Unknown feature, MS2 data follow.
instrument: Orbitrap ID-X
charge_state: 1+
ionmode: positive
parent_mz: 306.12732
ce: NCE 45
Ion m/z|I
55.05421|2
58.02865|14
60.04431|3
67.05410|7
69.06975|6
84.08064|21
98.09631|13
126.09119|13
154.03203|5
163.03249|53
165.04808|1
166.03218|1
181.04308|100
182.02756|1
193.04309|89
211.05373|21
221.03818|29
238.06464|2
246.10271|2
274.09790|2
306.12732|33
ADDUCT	[M+H]+
PRECURSOR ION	C15H20N3O2S+
FRAGMENTS	221.03818 C10H9N2O2S+; 193.04309 C9H9N2OS+; 181.04308 C8H9N2OS+; 163.03249 C8H7N2S+; 84.08064 C5H10N+
FORMULA	C15H19N3O2S
SMILES	Cc1c(C)sc2ncn(CC(=O)NC3CCCC3)c(=O)c12
